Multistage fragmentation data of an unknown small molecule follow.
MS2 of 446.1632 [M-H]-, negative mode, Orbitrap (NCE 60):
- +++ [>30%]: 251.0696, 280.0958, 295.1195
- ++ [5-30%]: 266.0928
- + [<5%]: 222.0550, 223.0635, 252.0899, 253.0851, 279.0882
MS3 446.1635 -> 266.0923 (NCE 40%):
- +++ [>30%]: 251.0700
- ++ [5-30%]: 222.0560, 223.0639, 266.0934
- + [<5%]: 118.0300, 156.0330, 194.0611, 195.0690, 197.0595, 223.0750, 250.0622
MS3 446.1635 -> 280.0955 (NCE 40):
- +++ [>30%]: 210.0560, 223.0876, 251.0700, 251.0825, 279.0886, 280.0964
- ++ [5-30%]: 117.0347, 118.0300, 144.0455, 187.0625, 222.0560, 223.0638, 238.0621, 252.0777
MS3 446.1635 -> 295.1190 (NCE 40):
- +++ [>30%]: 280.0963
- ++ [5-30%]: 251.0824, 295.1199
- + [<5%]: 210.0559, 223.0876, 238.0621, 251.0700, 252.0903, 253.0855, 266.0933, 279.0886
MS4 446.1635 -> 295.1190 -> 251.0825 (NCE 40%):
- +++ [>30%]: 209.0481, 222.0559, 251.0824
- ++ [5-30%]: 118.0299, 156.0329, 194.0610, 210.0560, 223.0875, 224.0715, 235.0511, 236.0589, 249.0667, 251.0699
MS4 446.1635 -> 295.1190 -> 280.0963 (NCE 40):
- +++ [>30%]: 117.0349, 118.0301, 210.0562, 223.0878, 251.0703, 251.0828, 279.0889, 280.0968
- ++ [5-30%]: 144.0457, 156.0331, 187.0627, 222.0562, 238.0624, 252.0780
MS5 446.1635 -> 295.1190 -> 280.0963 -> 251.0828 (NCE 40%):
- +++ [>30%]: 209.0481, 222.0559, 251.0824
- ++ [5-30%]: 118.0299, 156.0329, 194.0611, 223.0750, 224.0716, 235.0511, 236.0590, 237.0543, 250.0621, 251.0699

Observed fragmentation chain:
C24H21FN5O3- -(C9H9FN2O)-> C15H12N3O2-
C24H21FN5O3- -(C9H9FNO)-> C15H12N4O2-
C24H21FN5O3- -(C8H6FNO)-> C16H15N4O2- -(CH4N2)-> C15H11N2O2-
C24H21FN5O3- -(C8H6FNO)-> C16H15N4O2- -(CH3)-> C15H12N4O2- -(HN2)-> C15H11N2O2-
Formula	C24H22FN5O3
Smiles	COc1ccc(-c2cc3nc4c(c(=O)n3[nH]2)CN(C(=O)NCc2cccc(F)c2)CC4)cc1
